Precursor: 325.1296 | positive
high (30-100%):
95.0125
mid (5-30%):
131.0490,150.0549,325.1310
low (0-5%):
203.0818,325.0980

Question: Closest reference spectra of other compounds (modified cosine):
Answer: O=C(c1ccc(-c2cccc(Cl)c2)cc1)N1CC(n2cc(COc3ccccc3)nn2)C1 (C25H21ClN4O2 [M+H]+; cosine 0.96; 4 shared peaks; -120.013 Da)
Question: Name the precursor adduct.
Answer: [M+H]+
Question: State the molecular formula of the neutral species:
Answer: C17H16N4O3
Question: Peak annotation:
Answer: 150.0549 C8H8NO2+, 95.0125 C5H3O2+
Question: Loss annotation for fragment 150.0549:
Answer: C9H9N3O
Question: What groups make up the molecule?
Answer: amide, benzene ring, furan
Question: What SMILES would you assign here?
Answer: O=C(c1ccoc1)N1CC(n2cc(COc3ccccc3)nn2)C1
Question: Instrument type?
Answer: Orbitrap ID-X
Question: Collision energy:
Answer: NCE 15
